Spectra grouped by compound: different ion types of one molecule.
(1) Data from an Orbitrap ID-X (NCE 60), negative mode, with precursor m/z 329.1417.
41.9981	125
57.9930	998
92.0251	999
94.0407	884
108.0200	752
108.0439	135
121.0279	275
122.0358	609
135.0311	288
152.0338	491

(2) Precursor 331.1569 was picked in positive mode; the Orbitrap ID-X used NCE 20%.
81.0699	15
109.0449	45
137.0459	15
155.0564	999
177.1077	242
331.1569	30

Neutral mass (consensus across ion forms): 330.1490 from 329.1417 as [M-H]-; 330.1496 from 331.1569 as [M+H]+
Formula	C17H19FN4O2
Fragments	from the [M+H]+ precursor, 177.1077 C12H14F+, 155.0564 C5H7N4O2+, 109.0449 C7H6F+
Smiles	O=C(NO)c1cnc(NC2(c3cccc(F)c3)CCCCC2)nc1
